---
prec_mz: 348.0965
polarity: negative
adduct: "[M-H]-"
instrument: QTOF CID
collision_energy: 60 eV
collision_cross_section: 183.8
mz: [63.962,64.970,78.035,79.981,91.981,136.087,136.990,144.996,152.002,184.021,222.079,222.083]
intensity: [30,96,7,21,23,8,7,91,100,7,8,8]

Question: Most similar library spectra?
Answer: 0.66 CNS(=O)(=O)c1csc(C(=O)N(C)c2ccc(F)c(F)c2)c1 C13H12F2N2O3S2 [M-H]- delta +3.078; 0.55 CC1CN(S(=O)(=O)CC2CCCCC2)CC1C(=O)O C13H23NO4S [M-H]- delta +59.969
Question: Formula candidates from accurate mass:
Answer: C14H21ClFN3O2S (+3.1 ppm), C13H16N7O3P (-4.1 ppm), C15H13F6N3 (+6.9 ppm), C10H17FN7O4P (-7.4 ppm), C16H22Cl2FNO2 (+7.5 ppm); 86 CHNOPSFCl formulas within 10 ppm
Question: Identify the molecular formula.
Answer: C14H21ClFN3O2S
Question: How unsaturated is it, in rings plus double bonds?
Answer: 5
Question: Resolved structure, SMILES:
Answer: CC(C)S(=O)(=O)NCC1CCCN(c2ncc(Cl)cc2F)C1
